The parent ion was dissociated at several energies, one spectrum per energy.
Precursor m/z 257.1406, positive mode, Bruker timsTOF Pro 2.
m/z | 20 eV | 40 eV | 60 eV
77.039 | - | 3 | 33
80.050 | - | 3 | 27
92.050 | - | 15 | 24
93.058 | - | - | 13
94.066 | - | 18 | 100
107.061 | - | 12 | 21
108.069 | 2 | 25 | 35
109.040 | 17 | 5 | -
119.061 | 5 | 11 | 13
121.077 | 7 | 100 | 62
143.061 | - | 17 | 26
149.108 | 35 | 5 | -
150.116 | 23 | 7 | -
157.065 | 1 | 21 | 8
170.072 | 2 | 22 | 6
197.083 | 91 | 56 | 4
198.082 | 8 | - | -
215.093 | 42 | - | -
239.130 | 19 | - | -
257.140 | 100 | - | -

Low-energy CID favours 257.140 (C14H17N4O+), whereas high-energy CID favours 94.066 (C6H8N+).
Adduct	[M+H]+
Fragments	239.130 C14H15N4+; 215.093 C11H11N4O+; 197.083 C11H9N4+; 170.072 C10H8N3+; 150.116 C9H14N2+; 149.108 C9H13N2+; 143.061 C9H7N2+; 121.077 C7H9N2+
Formula	C14H16N4O
Smiles	CCCNc1ccccc1NC(=O)c1ccnnc1
